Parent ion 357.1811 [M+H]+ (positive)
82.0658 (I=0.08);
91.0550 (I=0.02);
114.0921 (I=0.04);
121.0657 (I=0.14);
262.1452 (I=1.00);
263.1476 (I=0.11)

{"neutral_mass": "356.1736", "formula": "C20H24N2O4", "fragments": "262.1452 C15H20NO3+; 121.0657 C8H9O+; 114.0921 C6H12NO+; 82.0658 C5H8N+", "smiles": "COc1cccc(CC(=O)N2CC(OC)CC2COc2cccnc2)c1", "name": "1-[(2S,4R)-4-methoxy-2-[(pyridin-3-yloxy)methyl]pyrrolidin-1-yl]-2-(3-methoxyphenyl)ethan-1-one", "instrument": "Bruker timsTOF Pro 2", "collision_energy": "stepped 20/40/60 eV", "ccs": "177.4"}
